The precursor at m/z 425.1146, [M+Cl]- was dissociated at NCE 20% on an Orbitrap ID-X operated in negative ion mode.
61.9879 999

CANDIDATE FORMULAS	C19H23ClN4O3 (-1.7 ppm), C12H20ClFN10O2 (+2.2 ppm), C18H15FN10 (-3.4 ppm), C24H22O5 (-3.9 ppm); 67 CHNOPSFCl formulas within 5 ppm
FORMULA	C19H23ClN4O3
SMILES	CN(CC(=O)NC1CC1)C(=O)C1CCN(c2noc3ccc(Cl)cc23)CC1
